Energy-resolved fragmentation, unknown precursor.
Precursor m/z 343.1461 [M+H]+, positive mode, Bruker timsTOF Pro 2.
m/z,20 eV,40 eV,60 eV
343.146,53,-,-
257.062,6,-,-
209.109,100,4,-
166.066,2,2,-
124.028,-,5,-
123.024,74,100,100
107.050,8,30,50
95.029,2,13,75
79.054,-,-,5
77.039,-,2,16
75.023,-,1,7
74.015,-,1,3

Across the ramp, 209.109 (C11H14FN2O+) is the base peak at the low end and 123.024 (C7H4FO+) at the high end.
formula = C19H19FN2O3
smiles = O=C(Cc1cccc(O)c1)N1CCN(C(=O)c2ccc(F)cc2)CC1
